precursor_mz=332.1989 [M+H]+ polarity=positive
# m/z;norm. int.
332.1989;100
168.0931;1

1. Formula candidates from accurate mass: C17H30ClNO3 (+0.6 ppm), C16H22FN7 (-1.4 ppm), C15H26FN3O4 (+2.7 ppm), C15H29N3O3S (-4.0 ppm); 10 CHNOPSFCl formulas within 5 ppm
2. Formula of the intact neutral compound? C16H22FN7
3. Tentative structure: CCNc1nccc(N2CCN(c3ncnc(CC)c3F)CC2)n1
4. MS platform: Orbitrap ID-X
5. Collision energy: NCE 20
